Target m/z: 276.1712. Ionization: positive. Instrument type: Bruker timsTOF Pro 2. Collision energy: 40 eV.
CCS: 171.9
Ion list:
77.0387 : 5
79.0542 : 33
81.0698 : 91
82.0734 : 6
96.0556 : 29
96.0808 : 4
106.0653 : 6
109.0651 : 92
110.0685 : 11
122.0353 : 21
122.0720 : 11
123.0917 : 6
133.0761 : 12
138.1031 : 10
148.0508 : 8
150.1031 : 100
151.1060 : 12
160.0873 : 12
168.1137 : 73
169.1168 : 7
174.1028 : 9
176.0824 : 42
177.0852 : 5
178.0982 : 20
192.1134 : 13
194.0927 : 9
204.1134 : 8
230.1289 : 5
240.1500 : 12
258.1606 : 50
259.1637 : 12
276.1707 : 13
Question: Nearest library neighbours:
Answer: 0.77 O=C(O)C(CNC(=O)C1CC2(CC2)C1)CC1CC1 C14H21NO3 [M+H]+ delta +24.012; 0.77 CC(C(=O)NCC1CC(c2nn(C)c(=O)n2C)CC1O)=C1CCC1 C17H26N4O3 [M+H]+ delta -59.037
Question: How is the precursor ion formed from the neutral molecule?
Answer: [M+H]+
Question: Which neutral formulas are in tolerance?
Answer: C8H21N9S (-0.5 ppm), C15H21N3O2 (+2.0 ppm), C13H26NO3P (-4.0 ppm), C14H26ClNO2 (-4.7 ppm), C8H18FN9O (+7.6 ppm); 8 CHNOPSFCl formulas within 10 ppm
Question: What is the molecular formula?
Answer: C15H21N3O2
Question: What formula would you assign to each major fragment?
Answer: 258.1606 C15H20N3O+, 168.1137 C8H14N3O+, 150.1031 C8H12N3+, 109.0651 C7H9O+, 81.0698 C6H9+
Question: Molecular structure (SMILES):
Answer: O=C(Nc1cc(C2CCCOC2)[nH]n1)C1C2CCCC21
